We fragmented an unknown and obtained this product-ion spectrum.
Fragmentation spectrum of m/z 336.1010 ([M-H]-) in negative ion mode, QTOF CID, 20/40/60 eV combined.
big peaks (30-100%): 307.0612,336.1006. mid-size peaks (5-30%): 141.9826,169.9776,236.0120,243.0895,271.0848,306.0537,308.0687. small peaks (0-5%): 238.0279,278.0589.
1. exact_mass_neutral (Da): 337.1081
2. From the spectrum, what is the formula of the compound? C17H20ClNO4
3. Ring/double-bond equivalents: 8
4. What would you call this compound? 4-(3-chloro-5-ethoxy-4-hydroxybenzoyl)-4-azatricyclo[4.2.1.0,3,7]nonan-2-ol
5. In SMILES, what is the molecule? CCOc1cc(C(=O)N2CC3CC4CC3C2C4O)cc(Cl)c1O
